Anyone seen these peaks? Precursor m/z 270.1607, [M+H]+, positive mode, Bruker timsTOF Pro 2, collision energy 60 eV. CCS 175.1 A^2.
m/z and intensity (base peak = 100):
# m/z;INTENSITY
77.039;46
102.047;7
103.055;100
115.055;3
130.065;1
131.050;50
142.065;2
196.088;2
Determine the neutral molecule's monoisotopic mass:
269.1528
MS2 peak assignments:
131.050 C9H7O+, 103.055 C8H7+, 102.047 C8H6+, 77.039 C6H5+
Any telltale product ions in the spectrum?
77.039 = phenyl
Which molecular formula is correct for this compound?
C16H19N3O
What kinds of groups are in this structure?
amide; benzene ring; pyrazole
Which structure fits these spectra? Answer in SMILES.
CCn1cc(NC(=O)c2ccc(C3CCC3)cc2)cn1
